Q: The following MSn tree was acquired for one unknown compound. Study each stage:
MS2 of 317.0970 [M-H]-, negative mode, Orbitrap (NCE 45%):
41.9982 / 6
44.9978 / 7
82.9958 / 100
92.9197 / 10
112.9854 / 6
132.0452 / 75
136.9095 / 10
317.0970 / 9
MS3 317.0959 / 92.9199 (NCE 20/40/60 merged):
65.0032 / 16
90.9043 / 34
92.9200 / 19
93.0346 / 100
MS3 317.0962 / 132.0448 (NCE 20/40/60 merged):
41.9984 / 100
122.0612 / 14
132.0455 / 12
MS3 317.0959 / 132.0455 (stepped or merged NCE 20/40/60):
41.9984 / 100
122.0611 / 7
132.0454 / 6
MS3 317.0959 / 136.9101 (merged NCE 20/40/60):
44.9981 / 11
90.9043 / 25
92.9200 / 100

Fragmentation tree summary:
C16H17N2O3S-, minus C8H11NO2S gives C8H6NO-
C16H17N2O3S-, minus C8H11NO2S gives C8H6NO-
Formula: C16H18N2O3S
Smiles: COCCNC(=O)Cc1ccc(NC(=O)c2ccsc2)cc1
